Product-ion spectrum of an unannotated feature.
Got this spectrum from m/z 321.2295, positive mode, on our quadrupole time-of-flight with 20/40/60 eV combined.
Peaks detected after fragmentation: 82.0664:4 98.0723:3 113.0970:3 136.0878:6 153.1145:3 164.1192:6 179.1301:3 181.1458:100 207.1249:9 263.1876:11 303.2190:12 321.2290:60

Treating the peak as [M+H]+ leaves a neutral of 321.2295 - 1.0073 = 320.2222 Da.
Accurate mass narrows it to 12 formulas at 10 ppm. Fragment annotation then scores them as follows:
C14H29FN4O3 -0.5 ppm, 100%
C15H33N2O3P -2.0 ppm, 100%
C17H28N4O2 +3.1 ppm, 100%
Fragment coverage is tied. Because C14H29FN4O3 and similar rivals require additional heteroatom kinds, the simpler C17H28N4O2 is chosen (+3.1 ppm; RDBE 6).
Formulas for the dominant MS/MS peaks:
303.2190 C17H27N4O+, loss of water (H2O)
263.1876 C14H23N4O+, loss of C3H6O
207.1249 C10H15N4O+, loss of C7H14O
181.1458 C9H17N4+, loss of C8H12O2
179.1301 C9H15N4+, loss of C8H14O2
164.1192 C9H14N3+, loss of C8H15NO2
136.0878 C7H10N3+, loss of C10H19NO2
113.0970 C7H13O+, loss of C10H16N4O
82.0664 C5H8N+, loss of C12H21N3O2
Bond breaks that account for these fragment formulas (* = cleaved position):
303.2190 *CCCC(C(=O)N1CCC(c2nncn2CC)CC1)C(*)CC
207.1249 *C(=O)N1CCC(c2nncn2CC)CC1
181.1458 *N1CCC(c2nncn2CC)CC1
179.1301 *N1CCC(c2nncn2CC)CC1
So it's C1CC(c2nncn2CC)CCN1C(=O)C1CCCOC1CC, which fits C17H28N4O2.
